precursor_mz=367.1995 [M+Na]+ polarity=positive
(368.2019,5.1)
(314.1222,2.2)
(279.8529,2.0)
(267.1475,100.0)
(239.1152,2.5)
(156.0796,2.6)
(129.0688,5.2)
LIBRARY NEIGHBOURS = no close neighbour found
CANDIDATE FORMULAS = C20H28N2O3 (+0.8 ppm), C18H25FN6 (-6.4 ppm), C20H28F4 (-7.1 ppm); 27 CHNOPSFCl formulas within 10 ppm
FORMULA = C20H28N2O3
FRAGMENTS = 267.1475 C15H20N2NaO+
NEUTRAL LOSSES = C5H8O2 (a Boc group, as isobutene + CO2) to 267.1475
SMILES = CC(C)(C)OC(=O)NC1(CC(=O)NC2CCc3ccccc32)CCC1
INSTRUMENT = Bruker timsTOF Pro 2
COLLISION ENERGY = 40 eV
CCS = 260.2
